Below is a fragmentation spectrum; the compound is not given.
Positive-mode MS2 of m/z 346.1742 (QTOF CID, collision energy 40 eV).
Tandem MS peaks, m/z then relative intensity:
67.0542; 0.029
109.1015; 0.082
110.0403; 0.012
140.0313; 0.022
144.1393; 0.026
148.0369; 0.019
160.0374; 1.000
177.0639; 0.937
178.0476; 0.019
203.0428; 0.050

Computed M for [M+H]+: 346.1742 - 1.0073 = 345.1669
Within 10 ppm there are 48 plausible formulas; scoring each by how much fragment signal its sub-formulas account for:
C11H20FN9O3 -1.1 ppm, 96%
C16H22F3N3O2 +1.5 ppm, 100%
C14H19N9O2 +2.2 ppm, 99%
C14H27N5OS2 +3.5 ppm, 99%
C18H23N3O4 -5.6 ppm, 98%
Fragment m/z 110.0403 (C6H5FN+) is derivable from C16H22F3N3O2 only; C14H19N9O2 lacks the atoms for it.
Preferred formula C16H22F3N3O2 -- +1.5 ppm, RDBE 6, strongest fragment support.
Breaking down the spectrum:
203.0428 C8H6F3N2O+, loss of C8H17NO
177.0639 C7H8F3N2+, loss of C9H15NO2
160.0374 C7H5F3N+, loss of C9H18N2O2
109.1015 C8H13+, loss of C8H10F3N3O2
Likely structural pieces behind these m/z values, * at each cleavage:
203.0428 *C(=O)NCc1cccc(C(F)(F)F)n1
177.0639 *NCc1cccc(C(F)(F)F)n1
160.0374 *Cc1cccc(C(F)(F)F)n1
109.1015 *CC(*)C1CCCCC1
Result: 1-(1-cyclohexyl-2-hydroxyethyl)-3-{[6-(trifluoromethyl)pyridin-2-yl]methyl}urea | C16H22F3N3O2 | C1CCCC(C(CO)NC(=O)NCc2cccc(C(F)(F)F)n2)C1
